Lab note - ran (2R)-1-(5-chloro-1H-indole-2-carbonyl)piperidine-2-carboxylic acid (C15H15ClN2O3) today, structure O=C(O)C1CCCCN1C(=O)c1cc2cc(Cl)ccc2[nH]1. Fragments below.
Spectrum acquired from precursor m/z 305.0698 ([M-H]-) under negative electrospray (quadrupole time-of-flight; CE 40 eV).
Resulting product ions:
261.0797=100  259.0639=2  233.0848=8  231.0689=2  225.1032=7  178.0069=2  150.0114=65  149.0031=12
114.0343=3
